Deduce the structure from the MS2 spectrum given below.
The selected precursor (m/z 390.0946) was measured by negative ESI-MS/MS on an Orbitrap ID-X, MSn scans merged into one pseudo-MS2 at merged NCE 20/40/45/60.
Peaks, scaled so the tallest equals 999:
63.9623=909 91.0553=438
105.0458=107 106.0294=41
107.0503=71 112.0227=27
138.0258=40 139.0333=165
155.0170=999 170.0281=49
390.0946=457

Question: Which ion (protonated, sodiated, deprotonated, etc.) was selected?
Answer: [M-H]-
Question: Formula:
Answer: C18H21N3O3S2
Question: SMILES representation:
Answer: Cc1ccc(S(=O)(=O)N2CCCC2C(=O)Nc2nc3c(s2)CCC3)cc1
